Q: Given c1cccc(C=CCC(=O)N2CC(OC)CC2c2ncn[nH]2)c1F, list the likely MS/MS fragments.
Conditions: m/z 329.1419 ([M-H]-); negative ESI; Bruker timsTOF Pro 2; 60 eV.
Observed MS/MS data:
moz = 167.093; int = 52
moz = 150.054; int = 5
moz = 135.067; int = 100
moz = 133.052; int = 62
moz = 118.041; int = 4
moz = 115.055; int = 3
moz = 109.051; int = 21
moz = 108.057; int = 35
moz = 107.048; int = 3
moz = 105.046; int = 5
moz = 95.036; int = 6
moz = 93.021; int = 87
moz = 91.031; int = 3
moz = 82.042; int = 8
moz = 68.025; int = 11
CCS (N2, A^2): 180.7
